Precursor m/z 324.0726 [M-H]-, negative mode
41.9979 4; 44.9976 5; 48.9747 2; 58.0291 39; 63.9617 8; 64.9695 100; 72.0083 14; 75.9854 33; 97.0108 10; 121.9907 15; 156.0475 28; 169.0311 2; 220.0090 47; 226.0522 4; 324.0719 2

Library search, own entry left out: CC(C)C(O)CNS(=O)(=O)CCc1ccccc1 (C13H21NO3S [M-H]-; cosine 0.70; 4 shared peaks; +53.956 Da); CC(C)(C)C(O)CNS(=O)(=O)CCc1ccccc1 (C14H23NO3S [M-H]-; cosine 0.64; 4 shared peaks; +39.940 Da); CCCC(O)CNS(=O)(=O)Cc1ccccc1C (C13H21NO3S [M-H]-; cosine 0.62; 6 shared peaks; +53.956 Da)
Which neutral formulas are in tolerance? C10H20ClN5OS2 (+0.3 ppm), C12H17F2NO5S (+1.0 ppm), C15H19NO3S2 (-2.3 ppm), C9H16ClN5O6 (+3.0 ppm), C11H16FNO9 (-3.2 ppm); 29 CHNOPSFCl formulas within 5 ppm
Neutral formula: C15H19NO3S2
Precursor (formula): C15H18NO3S2-
2D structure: Cc1ccsc1C(O)CNS(=O)(=O)CCc1ccccc1
Instrument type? Orbitrap ID-X
Collision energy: NCE 20
